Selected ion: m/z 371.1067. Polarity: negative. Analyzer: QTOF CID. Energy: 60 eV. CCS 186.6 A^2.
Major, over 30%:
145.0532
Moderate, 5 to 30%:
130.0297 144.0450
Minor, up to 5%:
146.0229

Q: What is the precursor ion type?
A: [M-H]-
Q: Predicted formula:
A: C19H20N2O4S
Q: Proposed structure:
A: O=C1Cc2cc(S(=O)(=O)N3CC(C)Oc4ccc(C)cc43)ccc2N1C
